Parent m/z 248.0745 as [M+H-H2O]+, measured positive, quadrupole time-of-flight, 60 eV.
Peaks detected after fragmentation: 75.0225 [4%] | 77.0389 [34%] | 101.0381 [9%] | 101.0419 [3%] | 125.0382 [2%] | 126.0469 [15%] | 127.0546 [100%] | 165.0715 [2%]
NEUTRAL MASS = 265.0773
FORMULA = C13H15NO3S
RDBE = 7
SMILES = CC(O)CNS(=O)(=O)c1ccc2ccccc2c1
NAME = N-(2-hydroxypropyl)naphthalene-2-sulfonamide
